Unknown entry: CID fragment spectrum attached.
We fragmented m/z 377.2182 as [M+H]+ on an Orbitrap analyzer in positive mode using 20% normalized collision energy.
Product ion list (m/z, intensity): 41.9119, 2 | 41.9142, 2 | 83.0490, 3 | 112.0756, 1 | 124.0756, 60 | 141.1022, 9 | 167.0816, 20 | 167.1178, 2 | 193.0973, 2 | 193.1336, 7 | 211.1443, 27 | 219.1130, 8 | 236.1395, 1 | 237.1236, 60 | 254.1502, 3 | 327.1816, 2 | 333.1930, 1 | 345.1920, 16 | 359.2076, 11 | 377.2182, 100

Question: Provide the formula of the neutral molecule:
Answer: C19H28N4O4
Question: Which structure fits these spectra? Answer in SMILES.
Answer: COCCn1nc2c(c1C(=O)NCCc1nc(C)oc1C)CC(C)OC2C
